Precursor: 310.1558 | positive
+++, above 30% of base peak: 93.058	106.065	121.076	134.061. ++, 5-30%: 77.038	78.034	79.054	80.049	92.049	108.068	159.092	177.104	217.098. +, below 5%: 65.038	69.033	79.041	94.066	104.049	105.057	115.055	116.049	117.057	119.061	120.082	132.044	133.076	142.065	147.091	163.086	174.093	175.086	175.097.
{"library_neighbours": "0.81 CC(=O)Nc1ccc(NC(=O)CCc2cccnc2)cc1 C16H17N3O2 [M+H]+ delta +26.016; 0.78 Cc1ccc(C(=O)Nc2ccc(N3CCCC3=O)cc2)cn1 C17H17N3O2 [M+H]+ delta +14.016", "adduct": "[M+H]+", "neutral_mass": "309.1477", "formula": "C18H19N3O2", "fragments": "134.061 C8H8NO+; 121.076 C7H9N2+; 108.068 C6H8N2+; 106.065 C7H8N+; 93.058 C6H7N+; 92.049 C6H6N+; 78.034 C5H4N+; 77.038 C6H5+", "smiles": "O=C(CCc1cccnc1)Nc1ccc(N2CCCC2=O)cc1", "name": "N-[4-(2-oxopyrrolidin-1-yl)phenyl]-3-(pyridin-3-yl)propanamide", "instrument": "Bruker timsTOF Pro 2", "collision_energy": "60 eV", "ccs": "166.5"}
